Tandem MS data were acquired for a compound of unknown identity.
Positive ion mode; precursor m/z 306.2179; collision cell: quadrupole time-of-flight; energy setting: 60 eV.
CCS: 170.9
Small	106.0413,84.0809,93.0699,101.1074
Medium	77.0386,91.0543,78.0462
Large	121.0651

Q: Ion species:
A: [M+H]+
Q: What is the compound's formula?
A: C17H27N3O2
Q: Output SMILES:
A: COc1ccc(CCC(=O)NCCN2CCN(C)CC2)cc1
Q: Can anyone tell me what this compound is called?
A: 3-(4-methoxyphenyl)-N-[2-(4-methylpiperazin-1-yl)ethyl]propanamide
